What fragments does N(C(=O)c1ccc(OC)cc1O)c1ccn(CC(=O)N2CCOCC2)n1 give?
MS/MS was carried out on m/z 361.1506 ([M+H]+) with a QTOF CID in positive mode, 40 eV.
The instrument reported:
Major at m/z 96.056 [C4H6N3+] / 211.119 [C9H15N4O2+].
Moderate at m/z 100.076 [C5H10NO+] / 122.035 [C5H4N3O+] / 151.039 [C8H7O3+] / 237.099 [C10H13N4O3+] / 343.141 [C17H19N4O4+].
Minor at m/z 88.077 [C4H10NO+] / 128.071 [C6H10NO2+].
